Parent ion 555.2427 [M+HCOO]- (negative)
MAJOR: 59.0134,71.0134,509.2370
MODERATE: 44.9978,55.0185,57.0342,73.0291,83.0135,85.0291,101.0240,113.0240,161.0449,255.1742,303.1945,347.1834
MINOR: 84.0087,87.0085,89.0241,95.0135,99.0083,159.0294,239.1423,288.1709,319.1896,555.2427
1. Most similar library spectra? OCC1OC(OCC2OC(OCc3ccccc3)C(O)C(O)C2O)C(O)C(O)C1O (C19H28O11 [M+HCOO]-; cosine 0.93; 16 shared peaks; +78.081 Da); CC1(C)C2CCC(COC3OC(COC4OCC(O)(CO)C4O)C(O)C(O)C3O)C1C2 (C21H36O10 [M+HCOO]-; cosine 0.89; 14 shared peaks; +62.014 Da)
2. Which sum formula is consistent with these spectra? C26H38O10
3. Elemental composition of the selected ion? C27H39O12-
4. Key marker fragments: 113.0240 = hexuronic-acid or hexose ring fragment; 59.0134 = acetate or sugar cross-ring ion
5. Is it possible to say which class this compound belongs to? Terpene glycosides
6. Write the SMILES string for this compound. C=C1CCC2C(C)(COC3OC(CO)C(O)C(O)C3O)C(O)CCC2(C)C1C(=O)CC1=CCOC1=O
7. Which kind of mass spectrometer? Orbitrap ID-X
8. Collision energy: merged NCE 15/20/60
